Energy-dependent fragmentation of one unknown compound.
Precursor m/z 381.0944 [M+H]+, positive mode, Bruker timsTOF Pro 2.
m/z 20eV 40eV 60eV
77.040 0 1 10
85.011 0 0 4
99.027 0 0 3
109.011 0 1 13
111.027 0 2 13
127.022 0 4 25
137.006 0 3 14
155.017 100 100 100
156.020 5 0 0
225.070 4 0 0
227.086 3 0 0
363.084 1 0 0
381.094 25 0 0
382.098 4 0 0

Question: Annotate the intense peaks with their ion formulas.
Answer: 155.017 C7H7O2S+; 137.006 C7H5OS+; 127.022 C6H7OS+; 111.027 C6H7S+; 109.011 C6H5S+; 77.040 C6H5+
Question: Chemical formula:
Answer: C17H20N2O4S2
Question: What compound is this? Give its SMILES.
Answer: Cc1sc(C(=O)O)cc1CN1CCN(S(=O)(=O)c2ccccc2)CC1
Question: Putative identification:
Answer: 4-{[4-(benzenesulfonyl)piperazin-1-yl]methyl}-5-methylthiophene-2-carboxylic acid
